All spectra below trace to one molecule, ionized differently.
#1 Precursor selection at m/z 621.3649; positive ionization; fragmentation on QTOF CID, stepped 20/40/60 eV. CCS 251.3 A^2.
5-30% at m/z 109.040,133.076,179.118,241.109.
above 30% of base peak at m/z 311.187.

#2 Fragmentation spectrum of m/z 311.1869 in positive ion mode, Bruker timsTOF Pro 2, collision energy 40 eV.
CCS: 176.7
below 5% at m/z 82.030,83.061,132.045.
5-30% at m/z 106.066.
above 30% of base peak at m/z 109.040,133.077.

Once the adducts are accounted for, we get 310.1788 from 621.3649 as [2M+H]+; 310.1796 from 311.1869 as [M+H]+.
FORMULA	C18H22N4O
FRAGMENTS	from the [M+H]+ precursor, 133.077 C8H9N2+, 109.040 C5H5N2O+, 106.066 C7H8N+
SMILES	c1ccc(CC#N)c(NC(=O)c2cnn(C(CC)CC)c2C)c1
